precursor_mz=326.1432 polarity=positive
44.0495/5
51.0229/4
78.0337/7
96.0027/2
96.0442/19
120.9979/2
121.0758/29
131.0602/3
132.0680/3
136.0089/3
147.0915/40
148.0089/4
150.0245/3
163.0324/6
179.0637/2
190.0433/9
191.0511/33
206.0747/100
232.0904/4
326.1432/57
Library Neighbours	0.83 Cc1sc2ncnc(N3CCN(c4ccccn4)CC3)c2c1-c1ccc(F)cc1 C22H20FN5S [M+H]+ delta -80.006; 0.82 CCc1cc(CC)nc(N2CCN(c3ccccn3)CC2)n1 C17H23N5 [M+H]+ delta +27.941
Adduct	[M+H]+
Formula	C17H19N5S
Smiles	c1cccnc1N1CCN(c2ncnc3sc(CC)cc23)CC1
Instrument	Orbitrap ID-X, MSn scans merged into one pseudo-MS2
Collision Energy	NCE 20/40/45/60 merged
